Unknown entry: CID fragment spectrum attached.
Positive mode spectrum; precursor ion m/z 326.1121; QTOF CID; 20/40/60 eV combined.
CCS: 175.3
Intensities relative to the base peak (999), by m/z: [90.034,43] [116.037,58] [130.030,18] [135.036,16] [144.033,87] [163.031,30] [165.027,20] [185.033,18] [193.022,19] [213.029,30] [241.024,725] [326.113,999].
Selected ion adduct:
[M+H]+
So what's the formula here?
C15H14F3N3O2
Putative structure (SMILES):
FC(F)(F)c1nc(-c2ccc(C(=O)N3CCCCC3)cc2)no1
